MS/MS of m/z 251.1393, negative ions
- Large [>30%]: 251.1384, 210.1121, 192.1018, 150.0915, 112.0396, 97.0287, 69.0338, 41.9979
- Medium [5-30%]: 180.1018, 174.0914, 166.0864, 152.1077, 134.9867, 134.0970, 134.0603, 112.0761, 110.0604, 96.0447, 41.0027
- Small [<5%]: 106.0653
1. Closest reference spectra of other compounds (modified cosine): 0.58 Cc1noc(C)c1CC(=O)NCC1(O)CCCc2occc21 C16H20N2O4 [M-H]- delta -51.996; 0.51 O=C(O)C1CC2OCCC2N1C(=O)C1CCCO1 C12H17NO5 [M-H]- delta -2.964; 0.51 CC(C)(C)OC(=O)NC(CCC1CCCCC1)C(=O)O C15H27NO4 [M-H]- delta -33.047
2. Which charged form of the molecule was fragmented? [M-H]-
3. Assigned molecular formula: C13H20N2O3
4. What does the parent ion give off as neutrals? C2H3N (acetonitrile) to 210.1121
5. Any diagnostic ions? 41.9979 = cyanate
6. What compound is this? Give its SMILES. Cc1noc(C)c1CC(=O)NC1(CO)CCCC1
7. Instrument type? Orbitrap ID-X
8. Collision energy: NCE 20/30/60 merged
